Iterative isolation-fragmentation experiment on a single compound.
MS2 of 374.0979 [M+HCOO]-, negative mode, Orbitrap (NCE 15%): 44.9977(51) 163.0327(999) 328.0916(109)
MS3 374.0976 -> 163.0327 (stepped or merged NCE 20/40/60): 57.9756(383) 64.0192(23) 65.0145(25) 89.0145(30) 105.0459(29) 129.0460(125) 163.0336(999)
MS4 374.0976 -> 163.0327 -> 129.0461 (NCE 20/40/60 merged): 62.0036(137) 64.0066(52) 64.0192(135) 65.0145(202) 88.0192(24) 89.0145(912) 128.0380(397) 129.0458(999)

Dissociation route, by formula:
C18H17FN3O3S- -(C10H10FNO3)-> C8H7N2S- -(H2S)-> C8H5N2-
Question: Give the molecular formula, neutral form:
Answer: C17H16FN3OS
Question: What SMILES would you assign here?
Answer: Cc1cc(C)c(C#N)c(SCCC(=O)Nc2ccc(F)cc2)n1
